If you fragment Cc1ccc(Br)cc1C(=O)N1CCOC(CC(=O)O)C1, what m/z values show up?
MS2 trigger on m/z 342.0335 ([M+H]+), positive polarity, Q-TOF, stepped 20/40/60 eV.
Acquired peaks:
(342.0342 8) (C14H17BrNO4+)
(196.9605 100) (C8H6BrO+)
(168.9651 45) (C7H6Br+)
(90.0466 10) (C7H6+)
(89.0390 5) (C7H5+)
